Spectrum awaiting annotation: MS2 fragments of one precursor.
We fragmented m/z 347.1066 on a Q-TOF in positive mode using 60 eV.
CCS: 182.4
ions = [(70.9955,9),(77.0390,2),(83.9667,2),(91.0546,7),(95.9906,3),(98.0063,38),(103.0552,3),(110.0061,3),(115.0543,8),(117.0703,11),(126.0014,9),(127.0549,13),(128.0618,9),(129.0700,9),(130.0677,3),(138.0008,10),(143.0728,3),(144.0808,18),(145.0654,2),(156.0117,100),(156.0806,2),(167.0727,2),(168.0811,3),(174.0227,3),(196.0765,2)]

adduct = [M+H]+
formula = C17H18N2O4S
smiles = COCc1nc(C(=O)N2CC(C(=O)O)C(c3ccccc3)C2)cs1
name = rac-(3R,4R)-1-[2-(methoxymethyl)-1,3-thiazole-4-carbonyl]-4-phenylpyrrolidine-3-carboxylic acid
